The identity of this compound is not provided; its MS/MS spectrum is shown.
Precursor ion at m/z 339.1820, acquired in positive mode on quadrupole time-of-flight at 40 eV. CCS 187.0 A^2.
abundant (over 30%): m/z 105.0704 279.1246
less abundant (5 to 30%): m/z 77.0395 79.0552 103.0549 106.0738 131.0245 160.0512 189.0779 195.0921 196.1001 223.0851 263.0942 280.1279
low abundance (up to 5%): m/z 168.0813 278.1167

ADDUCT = [M+H]+
FORMULA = C19H22N4O2
SMILES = Cc1noc(-c2ccnc(NCc3cccc(COC(C)C)c3)c2)n1
